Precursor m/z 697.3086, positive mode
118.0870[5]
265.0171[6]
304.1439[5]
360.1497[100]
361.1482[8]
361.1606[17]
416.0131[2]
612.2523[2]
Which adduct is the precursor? [2M+Na]+
Molecular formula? C17H21F2N3O2
Which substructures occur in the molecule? amide, lactam, tertiary amine, benzene ring, piperazine, aryl fluoride
Chemical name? 1-cyclopropyl-4-[2-(2,6-difluorophenyl)-2-(dimethylamino)acetyl]piperazin-2-one
Q: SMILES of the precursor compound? N(C)(C)C(C(=O)N1CCN(C2CC2)C(=O)C1)c1c(F)cccc1F
Instrument: Bruker timsTOF Pro 2
Collision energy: 60 eV
Collision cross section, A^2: 261.4
